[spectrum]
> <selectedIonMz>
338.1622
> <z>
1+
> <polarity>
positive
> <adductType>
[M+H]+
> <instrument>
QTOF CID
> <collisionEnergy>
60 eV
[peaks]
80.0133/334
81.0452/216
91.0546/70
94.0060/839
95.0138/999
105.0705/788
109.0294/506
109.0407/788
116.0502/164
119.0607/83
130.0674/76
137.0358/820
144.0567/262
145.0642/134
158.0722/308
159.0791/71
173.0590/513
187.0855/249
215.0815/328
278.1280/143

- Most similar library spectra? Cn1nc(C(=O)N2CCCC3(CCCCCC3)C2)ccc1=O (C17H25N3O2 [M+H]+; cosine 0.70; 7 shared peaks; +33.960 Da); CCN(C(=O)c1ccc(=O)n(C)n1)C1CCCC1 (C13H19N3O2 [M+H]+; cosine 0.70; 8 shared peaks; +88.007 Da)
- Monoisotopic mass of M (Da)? 337.1539
- Anyone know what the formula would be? C18H19N5O2
- Molecular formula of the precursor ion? C18H20N5O2+
- Diagnostic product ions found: 91.0546 = benzyl/tropylium
- Identified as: 1-methyl-N-{3-[2-(2-methylphenyl)ethyl]-1H-pyrazol-5-yl}-6-oxo-1,6-dihydropyridazine-3-carboxamide
- Can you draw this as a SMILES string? Cc1ccccc1CCc1cc(NC(=O)c2ccc(=O)n(C)n2)[nH]n1
